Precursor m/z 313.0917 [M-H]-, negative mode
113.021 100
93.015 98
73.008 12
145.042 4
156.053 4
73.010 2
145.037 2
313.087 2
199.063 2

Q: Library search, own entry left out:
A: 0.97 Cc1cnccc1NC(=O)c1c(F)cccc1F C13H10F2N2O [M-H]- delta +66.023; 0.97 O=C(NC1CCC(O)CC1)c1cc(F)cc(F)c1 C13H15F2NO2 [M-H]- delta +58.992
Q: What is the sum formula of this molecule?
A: C16H12F2N4O
Q: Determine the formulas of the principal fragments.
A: 113.021 C6H3F2-; 93.015 C6H2F-; 73.008 C6H-
Q: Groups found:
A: amide; benzene ring; aryl fluoride
Q: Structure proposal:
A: c1cc(F)c(C(=O)Nc2ccccc2-c2nncn2C)cc1F
Q: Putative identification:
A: 2,5-difluoro-N-[2-(4-methyl-4H-1,2,4-triazol-3-yl)phenyl]benzamide
Q: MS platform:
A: Bruker timsTOF Pro 2
Q: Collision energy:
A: 40 eV
Q: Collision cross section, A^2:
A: 168.7
